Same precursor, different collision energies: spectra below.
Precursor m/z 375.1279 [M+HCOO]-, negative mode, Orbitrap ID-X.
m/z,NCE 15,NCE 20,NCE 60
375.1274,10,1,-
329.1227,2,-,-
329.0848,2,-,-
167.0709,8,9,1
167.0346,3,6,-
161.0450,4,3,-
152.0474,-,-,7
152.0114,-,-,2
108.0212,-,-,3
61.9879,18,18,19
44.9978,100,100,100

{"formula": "C15H22O8", "class": "Carbohydrates and carbohydrate conjugates", "np_class": "Shikimates and Phenylpropanoids > Phenylethanoids (C6-C2) > Phenylethanoids", "name": "Homovanillyl alcohol 4-O-glucoside", "smiles": "COc1cc(CCO)ccc1OC1OC(CO)C(O)C(O)C1O"}
